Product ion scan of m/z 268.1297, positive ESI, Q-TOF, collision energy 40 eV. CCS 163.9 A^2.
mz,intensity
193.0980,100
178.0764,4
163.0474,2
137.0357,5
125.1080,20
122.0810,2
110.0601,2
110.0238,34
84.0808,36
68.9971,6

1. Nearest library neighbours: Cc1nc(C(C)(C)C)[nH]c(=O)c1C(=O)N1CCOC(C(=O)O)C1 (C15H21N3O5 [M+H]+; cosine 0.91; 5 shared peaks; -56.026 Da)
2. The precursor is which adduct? [M+H]+
3. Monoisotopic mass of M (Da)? 267.1219
4. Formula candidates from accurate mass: C12H17N3O4 (+1.9 ppm), C15H16F3N (-4.0 ppm), C10H14FN7O (-7.3 ppm), C12H20ClF2NO (+8.5 ppm); 16 CHNOPSFCl formulas within 10 ppm
5. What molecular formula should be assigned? C12H17N3O4
6. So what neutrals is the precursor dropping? C2H5NO2 (glycine) to 193.0980
7. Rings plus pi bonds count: 6
8. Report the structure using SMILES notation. Cc1nc(C(C)(C)C)[nH]c(=O)c1C(=O)NCC(=O)O
